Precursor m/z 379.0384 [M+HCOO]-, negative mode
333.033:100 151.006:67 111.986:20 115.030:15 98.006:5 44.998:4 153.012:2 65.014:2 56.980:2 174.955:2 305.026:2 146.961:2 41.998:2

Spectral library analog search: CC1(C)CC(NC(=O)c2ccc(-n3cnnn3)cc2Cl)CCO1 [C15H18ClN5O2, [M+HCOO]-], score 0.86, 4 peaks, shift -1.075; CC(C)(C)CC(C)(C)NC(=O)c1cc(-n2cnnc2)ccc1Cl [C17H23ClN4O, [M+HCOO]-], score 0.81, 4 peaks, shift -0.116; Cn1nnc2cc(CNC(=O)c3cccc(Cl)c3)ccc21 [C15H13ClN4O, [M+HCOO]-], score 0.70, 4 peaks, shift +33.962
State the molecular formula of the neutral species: C13H11ClN6OS
Elemental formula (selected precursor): C14H12ClN6O3S-
Fragmentation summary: 333.033 C13H10ClN6OS-; 98.006 C4H4NS-
Proposed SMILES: Cc1ncc(CNC(=O)c2ccc(-n3cnnn3)cc2Cl)s1
MS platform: Orbitrap ID-X
CE: stepped or merged NCE 15/20/60
